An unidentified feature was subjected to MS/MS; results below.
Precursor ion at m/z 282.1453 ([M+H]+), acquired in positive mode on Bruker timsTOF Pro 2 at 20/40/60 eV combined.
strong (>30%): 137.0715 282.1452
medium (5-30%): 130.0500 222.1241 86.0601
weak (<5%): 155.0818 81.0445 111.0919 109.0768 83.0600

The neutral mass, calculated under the [M+H]+ assumption, is 282.1453 - 1.0073 = 281.1380 Da.
Candidate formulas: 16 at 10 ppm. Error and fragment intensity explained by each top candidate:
C13H19N3O4 +1.7 ppm, 97%
C11H21F2N3OS +2.4 ppm, 18%
C11H16FN7O -7.2 ppm, 81%
C13H20ClN5 -9.6 ppm, 75%
Unlike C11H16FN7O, C13H19N3O4 can explain m/z 130.0500, namely as C5H8NO3+.
Consensus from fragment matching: C13H19N3O4 (+1.7 ppm error, RDBE 6).
Candidate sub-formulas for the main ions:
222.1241 C11H16N3O2+, loss of acetic acid (C2H4O2)
137.0715 C7H9N2O+, loss of C6H11NO3
130.0500 C5H8NO3+, loss of C8H12N2O
111.0919 C6H11N2+, loss of C7H9NO4
86.0601 C4H8NO+, loss of C9H12N2O3
81.0445 C4H5N2+, loss of C9H15NO4
Which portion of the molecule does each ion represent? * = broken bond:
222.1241 *C1COCCN1C(=O)c1cc(CC)nn1C
137.0715 *C(=O)c1cc(CC)nn1C
111.0919 *c1cc(CC)nn1C
86.0601 *C1COCCN1*
Pretty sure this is OC(=O)CC1COCCN1C(=O)c1cc(CC)nn1C - formula checks out as C13H19N3O4.
